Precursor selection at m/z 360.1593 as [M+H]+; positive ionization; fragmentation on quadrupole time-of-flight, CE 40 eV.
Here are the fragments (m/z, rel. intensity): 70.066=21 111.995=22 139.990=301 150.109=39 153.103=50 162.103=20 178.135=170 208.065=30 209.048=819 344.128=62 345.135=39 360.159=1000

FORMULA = C18H22ClN5O
SMILES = Clc1cnccc1C(=O)N1CCN(c2cc(C)nc(C(C)C)n2)CC1
NAME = 4-[4-(3-chloropyridine-4-carbonyl)piperazin-1-yl]-6-methyl-2-(propan-2-yl)pyrimidine
